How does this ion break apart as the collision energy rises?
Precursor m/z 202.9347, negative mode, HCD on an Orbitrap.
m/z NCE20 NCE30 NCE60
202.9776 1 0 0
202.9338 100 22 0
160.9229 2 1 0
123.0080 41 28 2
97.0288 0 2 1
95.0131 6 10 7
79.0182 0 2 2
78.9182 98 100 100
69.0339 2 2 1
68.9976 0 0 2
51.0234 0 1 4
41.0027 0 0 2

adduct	[M-H]-
formula	C6H5BrO3
class	Phenols
smiles	c1(O)cc(O)cc(O)c1Br
name	2-bromobenzene-1,3,5-triol
